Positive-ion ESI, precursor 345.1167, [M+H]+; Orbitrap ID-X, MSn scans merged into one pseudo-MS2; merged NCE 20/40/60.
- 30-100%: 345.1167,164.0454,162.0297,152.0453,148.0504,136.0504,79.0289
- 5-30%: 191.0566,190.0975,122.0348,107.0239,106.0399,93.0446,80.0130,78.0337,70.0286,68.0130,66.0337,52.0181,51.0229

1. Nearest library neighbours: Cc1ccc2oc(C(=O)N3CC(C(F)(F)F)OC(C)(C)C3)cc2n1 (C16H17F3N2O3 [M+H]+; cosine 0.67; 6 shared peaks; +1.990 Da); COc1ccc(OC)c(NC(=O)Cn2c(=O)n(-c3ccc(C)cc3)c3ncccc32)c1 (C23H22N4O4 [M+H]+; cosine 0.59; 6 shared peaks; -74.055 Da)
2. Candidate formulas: C12H12N10O3 (+0.1 ppm), C14H15F3N4O3 (-0.6 ppm), C13H22F2O6S (-3.2 ppm), C19H20O4S (+3.5 ppm), C10H17N8O4P (-4.7 ppm); 43 CHNOPSFCl formulas within 5 ppm
3. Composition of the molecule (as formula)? C14H15F3N4O3
4. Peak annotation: 191.0566 C8H7N4O2+; 164.0454 C7H6N3O2+; 162.0297 C7H4N3O2+; 136.0504 C6H6N3O+; 106.0399 C5H4N3+; 78.0337 C5H4N+; 68.0130 C3H2NO+; 66.0337 C4H4N+
5. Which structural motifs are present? amide, pyridine, morpholine, imidazole, trifluoromethyl
6. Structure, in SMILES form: n1cc(C(=O)N2CC(C(F)(F)F)OC(C)(C)C2)cc2[nH]c(=O)[nH]c12
